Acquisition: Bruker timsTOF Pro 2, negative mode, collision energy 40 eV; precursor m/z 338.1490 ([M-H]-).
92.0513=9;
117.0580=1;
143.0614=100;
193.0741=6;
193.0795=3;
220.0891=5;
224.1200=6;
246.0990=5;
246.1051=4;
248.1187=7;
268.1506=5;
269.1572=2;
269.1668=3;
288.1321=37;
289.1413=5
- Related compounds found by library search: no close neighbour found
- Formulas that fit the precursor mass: C17H20F3N3O (+1.3 ppm), C14H30ClN3S2 (-2.0 ppm), C16H28Cl2FNO (+9.1 ppm); 45 CHNOPSFCl formulas within 10 ppm
- What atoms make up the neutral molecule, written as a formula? C17H20F3N3O
- State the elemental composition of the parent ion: C17H19F3N3O-
- Substructures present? alcohol, tertiary amine, benzene ring, pyridine, pyrrolidine, trifluoromethyl
- Which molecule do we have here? [2-({[1-(2,2,2-trifluoroethyl)pyrrolidin-3-yl]methyl}amino)quinolin-3-yl]methanol
- Translate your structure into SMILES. OCc1cc2ccccc2nc1NCC1CCN(CC(F)(F)F)C1
